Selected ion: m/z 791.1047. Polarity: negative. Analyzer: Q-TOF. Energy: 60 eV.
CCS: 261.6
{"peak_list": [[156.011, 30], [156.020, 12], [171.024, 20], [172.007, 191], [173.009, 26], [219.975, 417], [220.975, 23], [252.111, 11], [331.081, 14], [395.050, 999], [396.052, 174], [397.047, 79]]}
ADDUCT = [2M-H]-
FORMULA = C15H16N4O5S2
FRAGMENTS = 219.975 C6H6NO4S2-
GROUPS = sulfonamide, benzene ring, furan, pyrazole
SMILES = Cc1ccc(-c2n[nH]c(NS(=O)(=O)c3ccc(S(N)(=O)=O)cc3)c2C)o1
